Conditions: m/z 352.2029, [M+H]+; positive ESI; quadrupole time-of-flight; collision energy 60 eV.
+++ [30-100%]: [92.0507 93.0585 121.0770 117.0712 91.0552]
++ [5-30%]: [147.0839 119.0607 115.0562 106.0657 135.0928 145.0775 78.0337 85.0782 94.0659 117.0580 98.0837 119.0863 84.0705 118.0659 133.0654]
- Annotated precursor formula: C21H26N3O2+
- Fragment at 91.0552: C7H7+
- Peaks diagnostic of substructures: 91.0552 = benzyl/tropylium
- Which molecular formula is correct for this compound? C21H25N3O2
- Structure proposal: c1cc2c(cc1OCC(=O)N1CCN(Cc3ccccn3)CC1)CCC2
- Name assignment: 2-(2,3-dihydro-1H-inden-5-yloxy)-1-{4-[(pyridin-2-yl)methyl]piperazin-1-yl}ethan-1-one
